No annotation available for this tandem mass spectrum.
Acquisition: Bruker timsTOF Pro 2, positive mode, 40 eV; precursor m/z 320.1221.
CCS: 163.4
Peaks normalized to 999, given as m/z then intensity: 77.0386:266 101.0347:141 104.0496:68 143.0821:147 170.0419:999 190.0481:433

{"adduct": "[M+H]+", "formula": "C13H16F3N3O3", "smiles": "CCCNC(=O)NC(=O)CNc1ccccc1OC(F)(F)F"}
